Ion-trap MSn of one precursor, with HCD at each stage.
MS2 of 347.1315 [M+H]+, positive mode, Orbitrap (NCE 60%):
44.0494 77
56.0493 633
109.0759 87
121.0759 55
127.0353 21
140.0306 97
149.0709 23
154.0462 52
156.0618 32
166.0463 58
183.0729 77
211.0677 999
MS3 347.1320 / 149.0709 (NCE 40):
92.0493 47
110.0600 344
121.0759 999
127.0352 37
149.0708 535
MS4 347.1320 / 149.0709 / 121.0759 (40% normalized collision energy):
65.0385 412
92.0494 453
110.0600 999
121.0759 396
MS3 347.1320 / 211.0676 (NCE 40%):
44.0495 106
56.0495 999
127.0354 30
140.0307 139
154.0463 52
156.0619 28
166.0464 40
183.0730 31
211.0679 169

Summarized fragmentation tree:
C17H17F2N4O2+, minus C9H8F2N2O gives C8H9N2O+, minus CO gives C7H9N2+
C17H17F2N4O2+, minus C7H8N2O gives C10H9F2N2O+
formula: C17H16F2N4O2
smiles: c1cc(N2CCN(CC(=O)Nc3cc(C)ccn3)C2=O)cc(F)c1F
